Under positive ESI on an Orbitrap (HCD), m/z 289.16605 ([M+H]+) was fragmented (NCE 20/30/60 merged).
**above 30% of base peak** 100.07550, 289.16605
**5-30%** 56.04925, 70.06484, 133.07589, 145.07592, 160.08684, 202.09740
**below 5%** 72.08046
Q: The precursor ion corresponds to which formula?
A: C15H21N4O2+
Q: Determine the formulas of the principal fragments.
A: 202.09740 C11H12N3O+, 160.08684 C9H10N3+, 145.07592 C9H9N2+, 133.07589 C8H9N2+, 100.07550 C5H10NO+, 72.08046 C4H10N+, 70.06484 C4H8N+, 56.04925 C3H6N+
Q: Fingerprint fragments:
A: 100.07550 = methylene-morpholinium
Q: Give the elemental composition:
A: C15H20N4O2
Q: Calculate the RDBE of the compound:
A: 8
Q: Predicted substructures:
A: amide; tertiary amine; benzene ring; morpholine; imidazole
Q: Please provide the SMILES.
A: Cn1c(CNC(=O)CN2CCOCC2)nc2ccccc21
